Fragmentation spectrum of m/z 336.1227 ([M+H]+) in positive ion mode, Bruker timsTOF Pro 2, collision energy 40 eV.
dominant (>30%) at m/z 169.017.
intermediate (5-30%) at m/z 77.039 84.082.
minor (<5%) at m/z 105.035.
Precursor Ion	C15H19ClN5O2+
Formula	C15H18ClN5O2
Smiles	O(c1cn[nH]c1)C1CCCC1NC(=O)c1[nH]nc(C2CC2)c1Cl
Name	4-chloro-3-cyclopropyl-N-[(1S,2R)-2-(1H-pyrazol-4-yloxy)cyclopentyl]-1H-pyrazole-5-carboxamide
